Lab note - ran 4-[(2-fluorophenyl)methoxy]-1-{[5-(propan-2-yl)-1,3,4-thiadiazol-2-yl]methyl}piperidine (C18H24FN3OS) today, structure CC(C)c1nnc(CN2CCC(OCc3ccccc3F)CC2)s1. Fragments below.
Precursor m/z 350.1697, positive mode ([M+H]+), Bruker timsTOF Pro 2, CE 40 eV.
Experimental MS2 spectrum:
        mass       height        label
     98.0974           25      C6H12N+
    109.0456          100       C7H6F+
    112.0764            5     C6H10NO+
    222.1294           18   C13H17FNO+
Collision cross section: 190.3
